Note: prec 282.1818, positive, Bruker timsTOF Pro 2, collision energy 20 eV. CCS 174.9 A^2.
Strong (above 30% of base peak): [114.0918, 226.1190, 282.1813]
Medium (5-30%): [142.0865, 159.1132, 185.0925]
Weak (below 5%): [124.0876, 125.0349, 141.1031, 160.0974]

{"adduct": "[M+H]+", "formula": "C14H23N3O3", "smiles": "CC1COCCN1CC(=O)Nc1cc(C(C)(C)C)no1"}
